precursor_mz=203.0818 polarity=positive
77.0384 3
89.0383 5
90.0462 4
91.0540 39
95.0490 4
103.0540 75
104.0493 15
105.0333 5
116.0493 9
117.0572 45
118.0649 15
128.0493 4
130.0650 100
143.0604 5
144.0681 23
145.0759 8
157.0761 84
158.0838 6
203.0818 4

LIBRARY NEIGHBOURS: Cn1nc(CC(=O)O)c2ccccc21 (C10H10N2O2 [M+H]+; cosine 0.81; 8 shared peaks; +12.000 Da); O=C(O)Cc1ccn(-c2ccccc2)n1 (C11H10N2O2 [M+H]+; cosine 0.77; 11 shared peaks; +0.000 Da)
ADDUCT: [M+H]+
NEUTRAL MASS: 202.0742
FORMULA: C11H10N2O2
FRAGMENTS: 158.0838 C10H10N2+; 157.0761 C10H9N2+; 145.0759 C9H9N2+; 144.0681 C9H8N2+; 143.0604 C9H7N2+
DIAGNOSTIC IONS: 77.0384 = phenyl
SMILES: O=C(O)Cn1cncc1-c1ccccc1
INSTRUMENT: Orbitrap ID-X
COLLISION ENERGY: 60% (normalized)
